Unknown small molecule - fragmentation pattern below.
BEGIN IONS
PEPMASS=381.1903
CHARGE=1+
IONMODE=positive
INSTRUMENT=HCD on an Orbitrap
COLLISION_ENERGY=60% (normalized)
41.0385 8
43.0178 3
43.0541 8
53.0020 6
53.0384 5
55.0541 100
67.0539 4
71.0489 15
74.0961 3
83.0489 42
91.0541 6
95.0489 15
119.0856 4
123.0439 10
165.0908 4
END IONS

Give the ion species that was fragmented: [M+H]+
Which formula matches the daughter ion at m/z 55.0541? C4H7+
Neutral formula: C20H28O7
How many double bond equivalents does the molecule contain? 7
Compound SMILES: CC=C(C)C(=O)OC1C=C(CO)C(=O)C(OC(=O)C(C)=CCO)C1C(C)C
Name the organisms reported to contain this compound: Sphaeranthus confertifolius
